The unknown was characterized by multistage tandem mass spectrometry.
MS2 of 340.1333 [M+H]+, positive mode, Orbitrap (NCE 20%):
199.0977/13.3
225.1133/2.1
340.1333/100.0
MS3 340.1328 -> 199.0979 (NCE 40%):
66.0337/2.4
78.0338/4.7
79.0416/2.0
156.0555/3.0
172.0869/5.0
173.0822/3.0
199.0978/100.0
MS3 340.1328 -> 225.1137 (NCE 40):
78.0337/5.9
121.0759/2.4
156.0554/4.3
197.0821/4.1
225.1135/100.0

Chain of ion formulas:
C16H18N7S+ -(C5H7N3S)-> C11H11N4+
C16H18N7S+ -(C3H5N3S)-> C13H13N4+
1. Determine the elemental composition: C16H17N7S
2. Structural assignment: Cc1nsc(N2CCN(c3ccc(-c4cccnc4)nn3)CC2)n1
